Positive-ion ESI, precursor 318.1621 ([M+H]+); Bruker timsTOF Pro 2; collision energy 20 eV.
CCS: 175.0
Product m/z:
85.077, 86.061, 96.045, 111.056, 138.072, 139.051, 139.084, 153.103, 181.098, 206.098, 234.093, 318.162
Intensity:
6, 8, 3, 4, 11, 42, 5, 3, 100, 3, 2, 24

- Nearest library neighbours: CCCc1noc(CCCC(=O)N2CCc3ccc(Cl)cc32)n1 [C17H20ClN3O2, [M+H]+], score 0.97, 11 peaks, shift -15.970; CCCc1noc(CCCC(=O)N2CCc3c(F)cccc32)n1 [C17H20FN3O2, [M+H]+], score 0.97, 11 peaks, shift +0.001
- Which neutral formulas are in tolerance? C17H20FN3O2 (+2.7 ppm), C12H23N5O3S (+8.4 ppm), C10H25F2N5S2 (+9.1 ppm); 31 CHNOPSFCl formulas within 10 ppm
- What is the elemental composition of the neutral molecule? C17H20FN3O2
- Structure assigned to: 1-(6-fluoro-2,3-dihydro-1H-indol-1-yl)-4-(3-propyl-1,2,4-oxadiazol-5-yl)butan-1-one
- Translate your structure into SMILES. CCCc1noc(CCCC(=O)N2CCc3ccc(F)cc32)n1
